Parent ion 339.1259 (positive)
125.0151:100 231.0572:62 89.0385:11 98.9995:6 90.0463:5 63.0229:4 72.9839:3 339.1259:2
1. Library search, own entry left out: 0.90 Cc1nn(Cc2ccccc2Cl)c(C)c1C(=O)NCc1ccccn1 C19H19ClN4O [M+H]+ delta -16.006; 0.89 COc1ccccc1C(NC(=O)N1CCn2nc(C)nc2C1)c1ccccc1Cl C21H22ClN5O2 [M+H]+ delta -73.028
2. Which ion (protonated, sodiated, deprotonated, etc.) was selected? [M+H]+
3. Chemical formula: C20H19ClN2O
4. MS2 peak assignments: 231.0572 C14H12ClO+; 125.0151 C7H6Cl+; 90.0463 C7H6+; 89.0385 C7H5+; 63.0229 C5H3+
5. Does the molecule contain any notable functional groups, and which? secondary amine; benzene ring; pyridine; aryl chloride
6. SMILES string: Clc1ccccc1COc1ccc(CNCc2ccccn2)cc1
7. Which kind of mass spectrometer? Orbitrap ID-X, MSn scans merged into one pseudo-MS2
8. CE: merged NCE 15/20/40/60
